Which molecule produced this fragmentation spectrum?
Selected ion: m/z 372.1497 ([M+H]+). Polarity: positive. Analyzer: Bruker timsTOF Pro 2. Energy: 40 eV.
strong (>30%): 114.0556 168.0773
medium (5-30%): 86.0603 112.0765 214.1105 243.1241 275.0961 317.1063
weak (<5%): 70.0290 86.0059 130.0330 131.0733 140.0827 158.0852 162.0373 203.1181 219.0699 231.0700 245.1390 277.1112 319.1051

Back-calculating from [M+H]+, 372.1497 - 1.0073 yields a neutral mass of 371.1424 Da.
The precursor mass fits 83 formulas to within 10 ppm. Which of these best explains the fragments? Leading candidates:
C12H20F3N5O5 +2.1 ppm, 98%
C18H21N5O2S +2.2 ppm, 100%
C16H23FN3O4P +3.8 ppm, 99%
C15H19F2N5O4 +5.2 ppm, 100%
Coverage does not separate C18H21N5O2S from C15H19F2N5O4; the formula is C18H21N5O2S (+2.2 ppm, RDBE 11).
Fragment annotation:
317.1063 C15H17N4O2S+, loss of C3H5N
275.0961 C13H15N4OS+, loss of C5H7NO
243.1241 C13H15N4O+, loss of C5H7NOS
214.1105 C8H16N5S+, loss of C10H6O2
86.0603 C4H8NO+, loss of C14H14N4OS
Likely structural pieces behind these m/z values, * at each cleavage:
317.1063 *C(=O)CSc1nnc(N2CCOCC2)n1-c1ccccc1C
275.0961 *Sc1nnc(N2CCOCC2)n1-c1ccccc1C
243.1241 *c1nnc(N2CCOCC2)n1-c1ccccc1C
86.0603 *N1CCOCC1
It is 2-{[4-(2-methylphenyl)-5-(morpholin-4-yl)-4H-1,2,4-triazol-3-yl]sulfanyl}-N-(prop-2-yn-1-yl)acetamide, C18H21N5O2S; SMILES string C#CCNC(=O)CSc1nnc(N2CCOCC2)n1-c1ccccc1C.
